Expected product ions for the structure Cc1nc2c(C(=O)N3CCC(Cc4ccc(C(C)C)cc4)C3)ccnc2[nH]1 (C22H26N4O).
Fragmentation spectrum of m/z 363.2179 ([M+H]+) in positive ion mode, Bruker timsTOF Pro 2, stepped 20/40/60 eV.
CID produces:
363.2185|100 (C22H27N4O+)
204.1751|2 (C14H22N+)
160.0513|73 (C8H6N3O+)
134.0698|2
133.1021|2 (C10H13+)
132.0565|69 (C7H6N3+)
105.0455|11
92.0375|2
91.0299|5
Ion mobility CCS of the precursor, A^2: 192.2
